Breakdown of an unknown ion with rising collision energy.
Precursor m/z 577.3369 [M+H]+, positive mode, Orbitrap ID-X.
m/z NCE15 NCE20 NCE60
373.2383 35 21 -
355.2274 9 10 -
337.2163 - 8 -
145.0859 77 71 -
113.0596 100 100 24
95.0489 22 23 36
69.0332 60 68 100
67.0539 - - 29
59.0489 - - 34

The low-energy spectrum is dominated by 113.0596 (C6H9O2+), the high-energy spectrum by 69.0332 (C4H5O+).
1. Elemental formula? C32H48O9
2. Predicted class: Steroids and steroid derivatives / Steroid lactones
3. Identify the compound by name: Oleandrin
4. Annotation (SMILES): COC1CC(OC2CCC3(C)C(CCC4C3CCC3(C)C(C5=CC(=O)OC5)C(OC(C)=O)CC43O)C2)OC(C)C1O
